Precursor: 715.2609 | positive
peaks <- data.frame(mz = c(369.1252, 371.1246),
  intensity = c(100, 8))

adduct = [2M+Na]+
formula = C18H22N2O3S
rdbe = 9
instrument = Bruker timsTOF Pro 2
collision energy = 60 eV
ccs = 271.9
